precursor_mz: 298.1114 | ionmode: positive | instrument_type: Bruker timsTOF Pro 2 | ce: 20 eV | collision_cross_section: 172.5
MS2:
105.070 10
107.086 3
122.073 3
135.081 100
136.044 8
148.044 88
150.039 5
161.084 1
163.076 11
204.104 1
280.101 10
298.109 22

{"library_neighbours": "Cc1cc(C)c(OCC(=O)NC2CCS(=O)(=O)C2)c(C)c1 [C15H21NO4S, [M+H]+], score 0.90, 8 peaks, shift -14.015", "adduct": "[M+H]+", "neutral_mass": "297.1035", "formula": "C14H19NO4S", "groups": "amide, sulfone, benzene ring", "smiles": "Cc1ccc(OCC(=O)NC2CCS(=O)(=O)C2)c(C)c1"}
